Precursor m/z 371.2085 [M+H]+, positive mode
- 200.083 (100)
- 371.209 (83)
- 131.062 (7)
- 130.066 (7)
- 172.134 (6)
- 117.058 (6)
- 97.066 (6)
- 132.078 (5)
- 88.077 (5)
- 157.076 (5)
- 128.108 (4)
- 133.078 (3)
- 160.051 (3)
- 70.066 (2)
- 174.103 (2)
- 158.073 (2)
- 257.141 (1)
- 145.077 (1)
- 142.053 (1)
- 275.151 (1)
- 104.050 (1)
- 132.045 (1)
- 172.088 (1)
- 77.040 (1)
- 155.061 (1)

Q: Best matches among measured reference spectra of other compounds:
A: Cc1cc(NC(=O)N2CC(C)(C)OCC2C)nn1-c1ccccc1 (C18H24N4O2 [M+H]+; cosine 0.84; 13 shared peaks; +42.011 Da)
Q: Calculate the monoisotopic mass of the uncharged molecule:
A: 370.2005
Q: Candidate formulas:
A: C20H26N4O3 (+2.0 ppm), C16H22N10O (+9.2 ppm), C20H31FO3S (+9.3 ppm), C8H23F5N10O (+9.7 ppm), C12H27FN6O6 (+9.8 ppm); 57 CHNOPSFCl formulas within 10 ppm
Q: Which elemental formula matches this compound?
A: C20H26N4O3
Q: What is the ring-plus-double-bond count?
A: 10
Q: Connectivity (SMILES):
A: Cc1cc(NC(=O)N2CC(C)OC3(CCOC3C)C2)nn1-c1ccccc1
Q: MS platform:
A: Bruker timsTOF Pro 2
Q: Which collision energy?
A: 20/40/60 eV combined
Q: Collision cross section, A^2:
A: 197.9
